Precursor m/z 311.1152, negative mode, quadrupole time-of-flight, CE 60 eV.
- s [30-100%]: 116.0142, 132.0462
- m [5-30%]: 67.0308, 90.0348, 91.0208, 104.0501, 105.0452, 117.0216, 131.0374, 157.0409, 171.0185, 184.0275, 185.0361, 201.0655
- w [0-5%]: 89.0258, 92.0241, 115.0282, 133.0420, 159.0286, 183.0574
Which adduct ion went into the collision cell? [M-H]-. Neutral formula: C16H16N4O3. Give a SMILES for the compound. Cc1nc2ccc(C(=O)NC3CC(O)C3n3cccn3)cc2o1.
